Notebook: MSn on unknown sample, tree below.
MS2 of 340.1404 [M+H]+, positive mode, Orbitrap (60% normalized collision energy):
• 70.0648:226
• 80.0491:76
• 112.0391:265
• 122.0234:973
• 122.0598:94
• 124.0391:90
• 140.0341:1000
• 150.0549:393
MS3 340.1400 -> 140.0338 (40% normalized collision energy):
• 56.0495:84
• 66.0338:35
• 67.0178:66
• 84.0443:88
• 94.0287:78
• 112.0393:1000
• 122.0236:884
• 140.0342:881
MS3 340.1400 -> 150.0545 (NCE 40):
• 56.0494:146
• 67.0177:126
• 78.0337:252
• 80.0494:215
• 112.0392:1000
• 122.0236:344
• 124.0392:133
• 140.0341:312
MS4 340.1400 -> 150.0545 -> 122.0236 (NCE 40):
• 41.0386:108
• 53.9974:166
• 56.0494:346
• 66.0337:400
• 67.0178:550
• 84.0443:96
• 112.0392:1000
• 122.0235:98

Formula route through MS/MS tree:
C17H18N5O3+ -(C9H10N4O)-> C8H8NO2+ -(C2H4)-> C6H4NO2+
Formula	C17H17N5O3
Smiles	CCOc1ncccc1C(=O)N1CCC(Oc2nccnc2C#N)C1
